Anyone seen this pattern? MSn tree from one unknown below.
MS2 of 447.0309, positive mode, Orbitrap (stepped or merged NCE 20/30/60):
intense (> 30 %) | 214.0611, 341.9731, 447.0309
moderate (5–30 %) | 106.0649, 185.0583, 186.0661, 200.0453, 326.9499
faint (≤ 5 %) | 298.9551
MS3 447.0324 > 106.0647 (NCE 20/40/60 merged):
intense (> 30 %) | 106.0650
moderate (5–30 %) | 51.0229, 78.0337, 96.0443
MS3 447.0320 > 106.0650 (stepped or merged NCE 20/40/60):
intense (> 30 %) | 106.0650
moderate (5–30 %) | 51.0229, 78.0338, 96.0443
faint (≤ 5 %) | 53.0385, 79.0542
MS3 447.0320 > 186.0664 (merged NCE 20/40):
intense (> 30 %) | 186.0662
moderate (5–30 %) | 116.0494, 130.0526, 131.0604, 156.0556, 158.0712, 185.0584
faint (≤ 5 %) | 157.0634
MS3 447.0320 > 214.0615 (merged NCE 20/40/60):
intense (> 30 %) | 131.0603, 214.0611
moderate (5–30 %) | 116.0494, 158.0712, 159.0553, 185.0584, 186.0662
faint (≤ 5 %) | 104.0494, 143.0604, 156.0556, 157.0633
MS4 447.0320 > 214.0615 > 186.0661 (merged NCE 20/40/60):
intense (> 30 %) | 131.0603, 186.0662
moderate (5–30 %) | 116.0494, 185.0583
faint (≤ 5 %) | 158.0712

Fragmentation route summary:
C18H16IN4O2+ -(C11H8IN3O2)-> C7H8N+
C18H16IN4O2+ -(C11H8IN3O2)-> C7H8N+
C18H16IN4O2+ -(C8H8INO)-> C10H8N3O+
C18H16IN4O2+ -(C7H8IN)-> C11H8N3O2+ -(CO)-> C10H8N3O+
- Precursor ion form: [M+H]+
- Top-ranked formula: C18H15IN4O2
- Molecular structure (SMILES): COc1cc2c(cc1I)ncc1[nH]c(=O)n(C(C)c3ccccn3)c12
